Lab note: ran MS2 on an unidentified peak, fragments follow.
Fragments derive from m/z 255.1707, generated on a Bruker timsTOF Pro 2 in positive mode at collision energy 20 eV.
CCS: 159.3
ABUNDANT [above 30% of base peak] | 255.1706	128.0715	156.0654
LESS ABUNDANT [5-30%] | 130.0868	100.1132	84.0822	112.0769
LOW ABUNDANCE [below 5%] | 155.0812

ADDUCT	[M+H-CH3OH]+
FRAGMENTS	156.0654 C7H10NO3+, 130.0868 C6H12NO2+, 128.0715 C6H10NO2+, 100.1132 C6H14N+, 84.0822 C5H10N+
FORMULA	C14H26N2O4
RDBE	3
SMILES	CCC(CC)(CNC(=O)N1CCC(C)(C(=O)O)C1)OC
NAME	1-[(2-ethyl-2-methoxybutyl)carbamoyl]-3-methylpyrrolidine-3-carboxylic acid
